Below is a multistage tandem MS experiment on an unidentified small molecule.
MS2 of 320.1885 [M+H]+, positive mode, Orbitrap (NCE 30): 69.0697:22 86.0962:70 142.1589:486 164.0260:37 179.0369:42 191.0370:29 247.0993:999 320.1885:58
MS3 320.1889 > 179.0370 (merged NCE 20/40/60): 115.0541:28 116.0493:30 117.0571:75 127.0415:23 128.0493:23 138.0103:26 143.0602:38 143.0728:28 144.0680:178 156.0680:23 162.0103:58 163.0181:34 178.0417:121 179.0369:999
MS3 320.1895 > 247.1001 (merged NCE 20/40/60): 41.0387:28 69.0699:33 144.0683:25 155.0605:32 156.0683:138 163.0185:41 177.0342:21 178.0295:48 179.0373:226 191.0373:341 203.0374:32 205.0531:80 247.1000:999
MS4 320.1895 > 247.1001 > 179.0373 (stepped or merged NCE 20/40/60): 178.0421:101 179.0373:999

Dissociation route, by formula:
C18H27ClN3+ -(C9H19N)-> C9H8ClN2+
C18H27ClN3+ -(C4H11N)-> C14H16ClN2+ -(C5H8)-> C9H8ClN2+
1. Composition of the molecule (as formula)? C18H26ClN3
2. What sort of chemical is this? Organoheterocyclic compounds > Quinolines and derivatives > Aminoquinolines and derivatives
3. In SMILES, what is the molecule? c12cc(Cl)ccc1c(NC(C)CCCN(CC)CC)ccn2
4. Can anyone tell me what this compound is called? Chloroquine
